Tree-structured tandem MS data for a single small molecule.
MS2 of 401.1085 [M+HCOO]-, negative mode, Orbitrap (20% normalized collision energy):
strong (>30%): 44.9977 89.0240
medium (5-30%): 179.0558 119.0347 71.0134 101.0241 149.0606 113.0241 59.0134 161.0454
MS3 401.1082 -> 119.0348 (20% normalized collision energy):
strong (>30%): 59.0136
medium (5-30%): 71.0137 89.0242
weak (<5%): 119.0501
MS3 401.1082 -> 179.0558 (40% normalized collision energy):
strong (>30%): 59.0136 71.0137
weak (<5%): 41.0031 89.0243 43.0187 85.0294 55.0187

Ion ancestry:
C17H21O11- -(C13H14O7)-> C4H7O4-
C17H21O11- -(C11H10O5)-> C6H11O6-
{"formula": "C16H20O9", "name": "Gentiopicroside", "smiles": "C=CC1C2=CCOC(=O)C2=COC1OC1OC(CO)C(O)C(O)C1O"}
